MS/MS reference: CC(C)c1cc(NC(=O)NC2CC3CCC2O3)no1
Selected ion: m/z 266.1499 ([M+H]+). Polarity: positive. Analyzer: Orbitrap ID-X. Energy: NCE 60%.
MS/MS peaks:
strong (>30%): 79.0539 55.0540 96.0805 72.0805 153.0658 127.0864
medium (5-30%): 70.0648 97.0646
